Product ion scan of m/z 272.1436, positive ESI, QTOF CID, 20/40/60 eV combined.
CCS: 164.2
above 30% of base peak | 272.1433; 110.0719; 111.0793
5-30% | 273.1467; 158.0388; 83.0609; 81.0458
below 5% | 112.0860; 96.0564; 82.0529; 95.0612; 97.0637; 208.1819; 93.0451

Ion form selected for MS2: [M+H]+
Best-matching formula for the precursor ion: C12H22N3O2S+
What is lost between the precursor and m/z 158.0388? C7H14O
Formula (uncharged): C12H21N3O2S
Which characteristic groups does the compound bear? aniline nitrogen; sulfonamide; pyrazole
Any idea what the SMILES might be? CN(c1ccn(C)n1)S(=O)(=O)CCC1CCCC1
